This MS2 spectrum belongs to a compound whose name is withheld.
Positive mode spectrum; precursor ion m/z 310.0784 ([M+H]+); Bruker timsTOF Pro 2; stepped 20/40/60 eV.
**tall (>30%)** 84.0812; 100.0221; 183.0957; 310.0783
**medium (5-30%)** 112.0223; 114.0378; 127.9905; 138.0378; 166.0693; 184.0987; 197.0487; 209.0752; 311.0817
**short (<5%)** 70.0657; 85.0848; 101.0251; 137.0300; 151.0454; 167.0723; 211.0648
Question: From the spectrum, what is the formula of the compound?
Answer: C14H16ClN3OS
Question: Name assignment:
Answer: 1-(4-chloro-1H-pyrrole-2-carbonyl)-2-(4-methyl-1,3-thiazol-2-yl)piperidine
Question: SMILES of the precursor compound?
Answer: Cc1csc(C2CCCCN2C(=O)c2cc(Cl)c[nH]2)n1
